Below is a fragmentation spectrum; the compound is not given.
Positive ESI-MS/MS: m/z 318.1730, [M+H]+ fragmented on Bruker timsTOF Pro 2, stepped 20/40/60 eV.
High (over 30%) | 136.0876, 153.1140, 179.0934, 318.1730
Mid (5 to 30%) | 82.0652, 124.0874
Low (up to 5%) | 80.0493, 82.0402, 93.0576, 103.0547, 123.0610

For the [M+H]+ case the neutral comes to 318.1730 - 1.0073 = 317.1657 Da.
24 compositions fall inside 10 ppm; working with C16H20FN5O (+1.7 ppm; RDBE 9).
Diagnostic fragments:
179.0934 C8H11N4O+, loss of C8H10FN
153.1140 C7H13N4+, loss of C9H8FNO
124.0874 C6H10N3+, loss of C10H11FN2O
Match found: C16H20FN5O / O=C(NCCc1cccc(F)c1)NCc1nnc2n1CCCC2
